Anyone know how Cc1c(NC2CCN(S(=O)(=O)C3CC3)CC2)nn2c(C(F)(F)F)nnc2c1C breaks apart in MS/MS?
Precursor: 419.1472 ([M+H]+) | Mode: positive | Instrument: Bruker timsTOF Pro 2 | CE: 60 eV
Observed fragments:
80.050 63
82.066 24
134.028 11
169.057 12
197.064 22
203.065 13
212.075 39
217.070 46
231.074 16
232.081 100
256.081 18
258.096 62
CCS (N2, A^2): 190.8
